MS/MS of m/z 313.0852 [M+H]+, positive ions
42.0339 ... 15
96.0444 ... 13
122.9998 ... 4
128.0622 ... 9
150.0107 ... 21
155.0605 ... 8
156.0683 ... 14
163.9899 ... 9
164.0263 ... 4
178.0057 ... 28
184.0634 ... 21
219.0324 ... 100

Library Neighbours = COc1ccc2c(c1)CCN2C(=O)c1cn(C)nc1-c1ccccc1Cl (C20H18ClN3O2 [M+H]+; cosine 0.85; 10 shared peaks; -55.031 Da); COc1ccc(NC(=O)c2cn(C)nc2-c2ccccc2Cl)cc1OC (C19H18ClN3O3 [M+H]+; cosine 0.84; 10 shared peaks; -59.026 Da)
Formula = C16H13ClN4O
Fragments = 219.0324 C11H8ClN2O+; 156.0683 C10H8N2+; 155.0605 C10H7N2+
Smiles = Cn1cc(C(=O)Nc2ccncc2)c(-c2ccccc2Cl)n1
Instrument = Orbitrap ID-X
Collision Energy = 60% (normalized)
